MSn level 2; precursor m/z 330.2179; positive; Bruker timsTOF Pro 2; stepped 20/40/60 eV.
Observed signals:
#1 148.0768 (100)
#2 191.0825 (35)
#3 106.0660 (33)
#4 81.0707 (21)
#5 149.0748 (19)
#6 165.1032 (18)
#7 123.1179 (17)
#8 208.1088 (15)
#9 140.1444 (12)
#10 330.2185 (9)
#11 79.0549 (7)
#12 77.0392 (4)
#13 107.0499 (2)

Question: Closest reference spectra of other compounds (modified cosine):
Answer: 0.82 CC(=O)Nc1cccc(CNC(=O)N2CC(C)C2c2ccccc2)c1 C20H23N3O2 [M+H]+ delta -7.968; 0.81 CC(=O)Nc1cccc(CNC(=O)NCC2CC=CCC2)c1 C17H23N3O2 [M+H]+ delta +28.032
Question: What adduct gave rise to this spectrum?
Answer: [M+H]+
Question: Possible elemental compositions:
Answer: C10H29FN7O2P (+0.6 ppm), C19H27N3O2 (+0.9 ppm), C14H27F4N3O (+4.9 ppm), C16H31N3O2S (-9.3 ppm), C11H28FN5O5 (+9.6 ppm); 19 CHNOPSFCl formulas within 10 ppm
Question: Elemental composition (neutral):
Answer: C19H27N3O2
Question: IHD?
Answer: 8
Question: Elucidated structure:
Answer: CC(=O)Nc1cccc(CNC(=O)NC(C)C2CC3CCC2C3)c1
Question: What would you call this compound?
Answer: N-[3-({[(1-{bicyclo[2.2.1]heptan-2-yl}ethyl)carbamoyl]amino}methyl)phenyl]acetamide
